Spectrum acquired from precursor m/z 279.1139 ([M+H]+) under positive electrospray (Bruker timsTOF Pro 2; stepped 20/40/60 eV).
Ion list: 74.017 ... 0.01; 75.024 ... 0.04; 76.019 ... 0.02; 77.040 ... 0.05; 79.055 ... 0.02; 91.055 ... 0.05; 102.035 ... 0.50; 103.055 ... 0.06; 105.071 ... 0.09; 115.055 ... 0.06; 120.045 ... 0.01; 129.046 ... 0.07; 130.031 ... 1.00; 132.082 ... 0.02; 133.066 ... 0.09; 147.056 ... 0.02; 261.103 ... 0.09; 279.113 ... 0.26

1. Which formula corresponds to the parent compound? C17H14N2O2
2. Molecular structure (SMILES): N#Cc1ccc(C(=O)NC2(c3ccccc3)COC2)cc1
3. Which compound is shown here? 4-cyano-N-(3-phenyloxetan-3-yl)benzamide
